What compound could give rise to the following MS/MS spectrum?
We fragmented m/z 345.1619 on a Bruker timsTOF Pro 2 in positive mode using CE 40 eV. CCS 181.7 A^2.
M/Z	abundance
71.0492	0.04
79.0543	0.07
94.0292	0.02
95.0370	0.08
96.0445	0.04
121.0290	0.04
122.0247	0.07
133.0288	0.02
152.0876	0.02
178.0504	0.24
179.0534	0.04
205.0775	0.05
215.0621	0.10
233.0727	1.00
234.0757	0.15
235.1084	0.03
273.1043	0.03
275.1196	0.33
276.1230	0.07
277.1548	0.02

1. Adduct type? [M+H]+
2. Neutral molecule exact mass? 344.1536
3. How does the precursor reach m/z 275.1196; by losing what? C4H6O
4. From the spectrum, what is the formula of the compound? C19H21FN2O3
5. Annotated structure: CC(C)N(C(=O)c1ccnc(OC2CCOC2)c1)c1ccc(F)cc1
